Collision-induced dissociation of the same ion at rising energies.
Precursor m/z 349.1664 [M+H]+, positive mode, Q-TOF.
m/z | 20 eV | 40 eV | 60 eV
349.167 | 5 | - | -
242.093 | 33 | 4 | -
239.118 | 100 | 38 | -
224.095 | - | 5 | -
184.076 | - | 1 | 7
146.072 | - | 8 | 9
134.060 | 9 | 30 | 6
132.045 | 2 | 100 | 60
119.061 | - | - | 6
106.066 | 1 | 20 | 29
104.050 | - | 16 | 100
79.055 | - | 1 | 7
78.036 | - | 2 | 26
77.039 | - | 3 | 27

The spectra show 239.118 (C15H15N2O+) as the strongest signal at low energy, with 104.050 (C7H6N+) taking its place at high energy.
Q: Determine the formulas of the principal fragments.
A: 242.093 C13H12N3O2+; 239.118 C15H15N2O+; 134.060 C8H8NO+; 132.045 C8H6NO+; 106.066 C7H8N+; 104.050 C7H6N+; 77.039 C6H5+
Q: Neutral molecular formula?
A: C20H20N4O2
Q: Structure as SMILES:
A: CN(C(=O)c1cccc(NCc2noc(C3CC3)n2)c1)c1ccccc1
Q: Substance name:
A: 3-{[(5-cyclopropyl-1,2,4-oxadiazol-3-yl)methyl]amino}-N-methyl-N-phenylbenzamide
